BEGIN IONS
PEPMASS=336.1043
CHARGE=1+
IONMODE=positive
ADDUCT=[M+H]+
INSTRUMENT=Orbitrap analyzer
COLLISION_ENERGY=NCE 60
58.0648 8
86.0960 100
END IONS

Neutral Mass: 335.0971
Formula: C15H18ClN5S
Precursor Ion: C15H19ClN5S+
Fragments: 86.0960 C5H12N+; 58.0648 C3H8N+
Groups: tertiary amine; benzene ring; aryl chloride
Smiles: CCN(CC)Cc1nnc2sc(Cc3ccc(Cl)cc3)nn12
